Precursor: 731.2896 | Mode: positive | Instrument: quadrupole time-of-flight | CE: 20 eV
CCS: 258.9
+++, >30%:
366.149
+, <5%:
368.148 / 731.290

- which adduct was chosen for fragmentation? [2M+H]+
- Molecular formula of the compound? C17H23N3O4S
